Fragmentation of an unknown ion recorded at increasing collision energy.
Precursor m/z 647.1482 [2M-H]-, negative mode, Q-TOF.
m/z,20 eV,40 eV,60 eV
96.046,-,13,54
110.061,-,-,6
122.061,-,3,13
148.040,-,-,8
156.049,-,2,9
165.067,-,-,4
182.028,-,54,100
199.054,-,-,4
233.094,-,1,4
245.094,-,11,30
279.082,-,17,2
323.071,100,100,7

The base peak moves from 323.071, C14H15N2O5S-, at the lowest energy to 182.028, C8H8NO2S-, at the highest.
MS2 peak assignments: 323.071 C14H15N2O5S-, 245.094 C13H13N2O3-, 182.028 C8H8NO2S-, 122.061 C7H8NO-, 96.046 C5H6NO-. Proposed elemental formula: C14H16N2O5S. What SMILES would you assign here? C12(C)CCC(=O)N1C(C(=O)NCc1ccc(C(=O)O)o1)CS2.
